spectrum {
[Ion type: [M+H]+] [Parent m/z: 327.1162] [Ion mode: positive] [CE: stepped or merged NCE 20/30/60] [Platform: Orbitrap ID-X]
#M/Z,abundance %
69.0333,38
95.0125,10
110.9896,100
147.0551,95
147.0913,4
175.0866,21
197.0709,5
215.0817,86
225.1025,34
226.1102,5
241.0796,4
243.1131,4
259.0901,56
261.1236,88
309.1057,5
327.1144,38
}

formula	C18H18N2O2S
smiles	O=C(Nc1ccc2c(c1)N(C(=O)c1cccs1)CCC2)C1CC1
